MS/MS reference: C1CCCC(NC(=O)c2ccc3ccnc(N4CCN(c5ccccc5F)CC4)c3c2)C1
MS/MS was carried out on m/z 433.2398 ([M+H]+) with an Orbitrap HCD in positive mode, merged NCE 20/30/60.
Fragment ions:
strong (>30%): 214.0975 [C12H12N3O+] 296.1757 [C18H22N3O+] 433.2395 [C26H30FN4O+]
medium (5-30%): 138.0713 [C8H9FN+] 147.0913 [C9H11N2+] 171.0915 [C11H11N2+] 240.1130 [C14H14N3O+] 294.1602 [C18H20N3O+] 322.1912 [C20H24N3O+]
weak (<5%): 121.0282 122.0400 [C7H5FN+] 169.0759 [C11H9N2+] 197.0706 [C12H9N2O+] 199.0862 [C12H11N2O+] 392.1159 395.2406
